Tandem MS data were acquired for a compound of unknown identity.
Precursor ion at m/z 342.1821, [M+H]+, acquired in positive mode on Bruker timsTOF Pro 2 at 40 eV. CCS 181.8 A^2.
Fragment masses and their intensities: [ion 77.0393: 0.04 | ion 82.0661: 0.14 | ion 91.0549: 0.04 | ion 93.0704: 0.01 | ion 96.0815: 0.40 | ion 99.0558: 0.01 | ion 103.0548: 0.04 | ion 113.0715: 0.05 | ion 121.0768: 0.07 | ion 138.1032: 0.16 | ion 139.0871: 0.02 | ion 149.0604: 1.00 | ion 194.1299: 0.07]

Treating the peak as [M+H]+ leaves a neutral of 342.1821 - 1.0073 = 341.1748 Da.
Filtering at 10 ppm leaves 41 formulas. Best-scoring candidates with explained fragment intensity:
C12H23N9OS +0.6 ppm, 100%
C16H24FN3O4 -0.8 ppm, 100%
C19H23N3O3 +2.6 ppm, 100%
C14H24ClN7O +5.1 ppm, 100%
Tie-break: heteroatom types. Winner C19H23N3O3 (+2.6 ppm, RDBE 10); runner-up C12H23N9OS needs more element kinds.
Fragment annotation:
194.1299 C10H16N3O+, loss of C9H8O2
149.0604 C9H9O2+, loss of C10H15N3O
138.1032 C7H12N3+, loss of C12H12O3
121.0768 C7H9N2+, loss of C12H15NO3
96.0815 C6H10N+, loss of C13H14N2O3
The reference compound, CCc1nnc(C23CCC2CCN3C(=O)c2cccc(CC)c2O)o1, has the formula C19H23N3O3.
